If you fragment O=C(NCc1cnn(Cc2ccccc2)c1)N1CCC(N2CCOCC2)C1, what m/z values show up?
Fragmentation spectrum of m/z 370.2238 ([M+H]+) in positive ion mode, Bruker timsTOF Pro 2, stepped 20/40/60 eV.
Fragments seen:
strong (>30%): 91.055 [C7H7+] 171.092 [C11H11N2+]
medium (5-30%): 370.225 [C20H28N5O2+] 183.113 [C9H15N2O2+] 159.092 [C10H11N2+] 155.082 [C7H11N2O2+] 327.219
weak (<5%): 212.140 [C10H18N3O2+]
